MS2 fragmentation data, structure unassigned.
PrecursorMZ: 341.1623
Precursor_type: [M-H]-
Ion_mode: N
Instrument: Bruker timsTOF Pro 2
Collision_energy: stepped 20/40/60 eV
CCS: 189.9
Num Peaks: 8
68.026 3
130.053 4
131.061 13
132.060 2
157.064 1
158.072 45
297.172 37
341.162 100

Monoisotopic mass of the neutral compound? 342.1692
Determine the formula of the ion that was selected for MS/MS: C18H21N4O3-
Propose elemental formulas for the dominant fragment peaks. 297.172 C17H21N4O-, 158.072 C9H8N3-, 68.026 C2H2N3-
Calculated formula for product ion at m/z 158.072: C9H8N3-
Annotated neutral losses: CO2 (carbon dioxide) to 297.172
Elemental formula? C18H22N4O3
Determine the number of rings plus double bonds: 10
What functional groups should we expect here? carboxylic acid; amide; benzene ring; piperidine
Structure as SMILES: Cc1cc(-n2cncn2)ccc1C(=O)N1CCCCC1CCC(=O)O
